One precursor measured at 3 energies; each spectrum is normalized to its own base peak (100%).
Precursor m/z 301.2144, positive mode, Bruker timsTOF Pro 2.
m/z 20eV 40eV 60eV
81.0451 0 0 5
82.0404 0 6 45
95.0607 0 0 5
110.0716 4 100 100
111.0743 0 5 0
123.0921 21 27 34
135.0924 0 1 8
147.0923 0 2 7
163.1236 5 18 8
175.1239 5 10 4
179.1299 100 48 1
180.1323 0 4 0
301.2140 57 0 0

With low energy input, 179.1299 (C9H15N4+) is the prominent product ion; with high energy input, 110.0716 (C5H8N3+) is.
1. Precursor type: [M+H]+
2. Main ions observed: 179.1299 C9H15N4+, 163.1236 C10H15N2+, 123.0921 C7H11N2+, 110.0716 C5H8N3+, 82.0404 C3H4N3+
3. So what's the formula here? C16H24N6
4. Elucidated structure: CCn1cc(CN2CCCC2c2nc3c([nH]2)CCCC3)nn1
5. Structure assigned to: 2-{1-[(1-ethyl-1H-1,2,3-triazol-4-yl)methyl]pyrrolidin-2-yl}-4,5,6,7-tetrahydro-1H-1,3-benzodiazole
